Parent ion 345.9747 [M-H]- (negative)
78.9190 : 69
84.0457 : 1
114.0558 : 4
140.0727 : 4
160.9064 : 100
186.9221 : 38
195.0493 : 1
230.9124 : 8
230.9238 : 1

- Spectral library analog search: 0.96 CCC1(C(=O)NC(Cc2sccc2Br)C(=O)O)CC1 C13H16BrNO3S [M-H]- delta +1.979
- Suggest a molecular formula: C12H14BrNO4S
- Fragmentation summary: 230.9124 C7H4BrO2S-; 186.9221 C6H4BrS-; 160.9064 C4H2BrS-; 114.0558 C5H8NO2-; 78.9190 Br-
- Annotation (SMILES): O=C(O)C(Cc1sccc1Br)NC(=O)C1CCCO1
- Which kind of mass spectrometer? Bruker timsTOF Pro 2
- CE: 40 eV
- Collision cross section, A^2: 165.4
